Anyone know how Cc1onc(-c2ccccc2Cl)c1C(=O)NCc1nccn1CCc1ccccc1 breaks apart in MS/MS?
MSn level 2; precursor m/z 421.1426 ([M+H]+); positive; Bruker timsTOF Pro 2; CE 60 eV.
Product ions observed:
m/e;rel_int;label
77.0391;5;C6H5+
79.0547;5;C6H7+
81.0453;21;C4H5N2+
91.0548;4;C7H7+
103.0546;7;C8H7+
105.0704;41;C8H9+
111.0004;7;C6H4Cl+
115.0550;8;
117.0706;12;
123.0003;9;
129.0713;4;
144.0814;5;C10H10N+
150.0115;51;C8H5ClN+
156.0691;12;C10H8N2+
167.0741;4;C12H9N+
169.0771;51;
170.0846;25;C11H10N2+
178.0064;100;C9H5ClNO+
183.0927;10;
185.1083;59;
